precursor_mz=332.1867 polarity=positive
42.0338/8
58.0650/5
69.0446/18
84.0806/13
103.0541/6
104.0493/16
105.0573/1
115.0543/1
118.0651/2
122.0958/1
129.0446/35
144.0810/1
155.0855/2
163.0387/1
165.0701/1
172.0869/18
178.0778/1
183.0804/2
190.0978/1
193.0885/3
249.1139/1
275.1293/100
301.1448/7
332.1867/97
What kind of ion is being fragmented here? [M+H]+. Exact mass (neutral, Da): 331.1797. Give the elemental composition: C20H21N5. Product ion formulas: 301.1448 C19H17N4+, 275.1293 C17H15N4+, 84.0806 C5H10N+, 69.0446 C3H5N2+, 58.0650 C3H8N+, 42.0338 C2H4N+. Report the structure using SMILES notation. CN1CCN(c2nnc(-c3ccccc3)c(-c3ccccc3)n2)CC1. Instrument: Orbitrap ID-X. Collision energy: stepped or merged NCE 20/30/45/60.
